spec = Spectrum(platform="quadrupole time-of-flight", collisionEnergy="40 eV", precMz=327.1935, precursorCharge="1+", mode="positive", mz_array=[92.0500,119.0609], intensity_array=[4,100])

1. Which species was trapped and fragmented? [M+H]+
2. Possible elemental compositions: C14H31O6P (+1.2 ppm), C17H22N6O (+2.2 ppm), C13H27FN2O6 (+2.8 ppm); 33 CHNOPSFCl formulas within 10 ppm
3. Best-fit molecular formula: C17H22N6O
4. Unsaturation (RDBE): 10
5. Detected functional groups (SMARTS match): secondary amine, nitrile
6. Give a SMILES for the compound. c1(CNCC2CCC(c3nc(C4CC4)n[nH]3)O2)cc(C#N)n(C)c1
